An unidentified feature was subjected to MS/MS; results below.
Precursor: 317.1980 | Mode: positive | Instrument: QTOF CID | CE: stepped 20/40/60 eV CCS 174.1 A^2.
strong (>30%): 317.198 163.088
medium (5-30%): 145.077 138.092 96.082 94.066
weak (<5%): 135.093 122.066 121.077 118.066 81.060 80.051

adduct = [M+H]+
formula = C17H24N4O2
smiles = Cc1ncc(C(=O)NC(C)Cc2c(C)noc2C)c(C(C)C)n1
